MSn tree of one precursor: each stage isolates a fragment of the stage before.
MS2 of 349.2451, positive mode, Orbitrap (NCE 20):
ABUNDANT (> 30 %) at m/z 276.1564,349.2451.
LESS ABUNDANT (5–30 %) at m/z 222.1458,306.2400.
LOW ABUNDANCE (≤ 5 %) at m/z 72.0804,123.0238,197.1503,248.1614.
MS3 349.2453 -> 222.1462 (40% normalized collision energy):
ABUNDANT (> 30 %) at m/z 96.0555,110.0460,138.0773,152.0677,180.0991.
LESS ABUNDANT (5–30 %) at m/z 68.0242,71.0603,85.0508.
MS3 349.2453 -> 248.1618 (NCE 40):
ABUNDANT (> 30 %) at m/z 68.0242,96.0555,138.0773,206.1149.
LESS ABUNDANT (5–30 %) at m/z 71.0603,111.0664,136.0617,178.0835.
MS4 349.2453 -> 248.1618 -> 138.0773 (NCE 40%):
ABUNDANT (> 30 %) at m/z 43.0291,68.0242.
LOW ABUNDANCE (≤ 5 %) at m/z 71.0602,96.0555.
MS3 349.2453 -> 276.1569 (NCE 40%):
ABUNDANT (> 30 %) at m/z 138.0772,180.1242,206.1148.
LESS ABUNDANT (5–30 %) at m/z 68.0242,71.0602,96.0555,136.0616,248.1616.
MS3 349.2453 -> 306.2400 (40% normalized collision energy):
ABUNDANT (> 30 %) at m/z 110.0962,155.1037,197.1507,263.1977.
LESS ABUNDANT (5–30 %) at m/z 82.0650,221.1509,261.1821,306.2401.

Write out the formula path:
C16H29N8O+ -(C7H13NO)-> C9H16N7+
C16H29N8O+ -(C5H11NO)-> C11H18N7+ -(C6H10N2)-> C5H8N5+
C16H29N8O+ -(C4H11N)-> C12H18N7O+
C16H29N8O+ -(CHNO)-> C15H28N7+
adduct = [M+H]+
formula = C16H28N8O
smiles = CCNc1nc(NC(C)C)nc(N(C#N)C(C)C(=O)N(CC)CC)n1
